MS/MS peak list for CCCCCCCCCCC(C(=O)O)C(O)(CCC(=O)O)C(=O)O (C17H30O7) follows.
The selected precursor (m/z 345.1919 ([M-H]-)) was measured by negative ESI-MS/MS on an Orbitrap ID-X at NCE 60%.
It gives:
strong (>30%): 101.0241 [C4H5O3-]
medium (5-30%): 57.0342 [C3H5O-] 71.0499 [C4H7O-] 73.0291 [C3H5O2-] 124.0163 [C6H4O3-] 145.0139 [C5H5O5-]
weak (<5%): 59.0135 [C2H3O2-] 211.2060 [C14H27O-]
